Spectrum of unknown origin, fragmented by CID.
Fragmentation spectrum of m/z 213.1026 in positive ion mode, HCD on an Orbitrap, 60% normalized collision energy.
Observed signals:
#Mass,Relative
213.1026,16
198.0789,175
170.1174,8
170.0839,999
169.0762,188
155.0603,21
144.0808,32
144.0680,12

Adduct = [M+H]+
Neutral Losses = CH3 (a methyl radical) to 198.0789
Formula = C13H12N2O
Smiles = n1ccc2c([nH]c3cc(OC)ccc32)c1C
Name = Harmine
Reported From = Peganum harmala, Passiflora incarnata, among others
